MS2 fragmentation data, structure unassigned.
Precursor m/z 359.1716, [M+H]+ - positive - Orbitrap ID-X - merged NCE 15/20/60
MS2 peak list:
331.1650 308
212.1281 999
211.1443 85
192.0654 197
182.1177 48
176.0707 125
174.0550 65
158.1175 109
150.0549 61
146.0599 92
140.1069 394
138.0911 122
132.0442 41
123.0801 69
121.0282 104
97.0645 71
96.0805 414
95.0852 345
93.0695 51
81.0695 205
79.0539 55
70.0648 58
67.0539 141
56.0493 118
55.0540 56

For [M+H]+ the neutral molecule weighs 359.1716 - 1.0073 = 358.1643.
Candidates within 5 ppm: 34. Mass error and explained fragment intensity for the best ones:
C18H22N4O4 +0.6 ppm, 100%
C11H22N10O2S -1.3 ppm, 100%
C12H23N8O3P +3.5 ppm, 100%
C11H19FN10O3 +4.9 ppm, 100%
Candidate C18H22N4O4 preferred (+0.6 ppm, RDBE 10); candidates such as C11H22N10O2S achieve the same coverage only with more heteroatom kinds.
Formulas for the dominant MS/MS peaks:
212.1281 C11H18NO3+, loss of C7H5N3O
140.1069 C8H14NO+, loss of C10H9N3O3
138.0911 C8H12NO+, loss of C10H11N3O3
96.0805 C6H10N+, loss of C12H13N3O4
95.0852 C7H11+, loss of C11H12N4O4
81.0695 C6H9+, loss of C12H14N4O4
67.0539 C5H7+, loss of C13H16N4O4
Each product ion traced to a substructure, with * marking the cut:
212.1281 *CCC(=O)N1CCCC(CCC(=O)O)C1
96.0805 *CC1CCCN(*)C1
Final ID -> O=C(O)CCC1CCCN(C(=O)CCn2nnc3ccccc3c2=O)C1 | C18H22N4O4
